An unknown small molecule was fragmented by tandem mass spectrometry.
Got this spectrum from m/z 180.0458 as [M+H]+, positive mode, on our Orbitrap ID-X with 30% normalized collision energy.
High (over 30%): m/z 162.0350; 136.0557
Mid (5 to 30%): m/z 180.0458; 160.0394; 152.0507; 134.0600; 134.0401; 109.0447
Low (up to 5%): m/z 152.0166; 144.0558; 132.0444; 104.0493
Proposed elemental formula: C9H6FNO2. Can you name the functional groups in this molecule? carboxylic acid, benzene ring, indole, aryl fluoride. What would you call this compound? 4-FLUORO-1H-INDOLE-3-CARBOXYLIC ACID. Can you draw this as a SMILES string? O=C(O)c1c[nH]c2cccc(F)c12.
